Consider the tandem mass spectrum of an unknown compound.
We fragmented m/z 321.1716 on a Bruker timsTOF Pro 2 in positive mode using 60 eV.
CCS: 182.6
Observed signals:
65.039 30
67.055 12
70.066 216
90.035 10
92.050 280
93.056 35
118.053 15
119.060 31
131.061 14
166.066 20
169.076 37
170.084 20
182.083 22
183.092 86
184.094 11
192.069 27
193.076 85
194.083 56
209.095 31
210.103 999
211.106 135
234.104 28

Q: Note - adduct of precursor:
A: [M+H]+
Q: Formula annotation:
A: C19H20N4O
Q: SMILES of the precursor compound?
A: O=C(CC1CCCN1)Nc1ccccc1-c1nc2ccccc2[nH]1
